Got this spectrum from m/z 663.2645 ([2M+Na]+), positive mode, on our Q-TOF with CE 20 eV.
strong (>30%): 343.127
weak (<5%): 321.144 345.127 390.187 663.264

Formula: C16H20N2O5
Fragments: 343.127 C16H20N2NaO5+
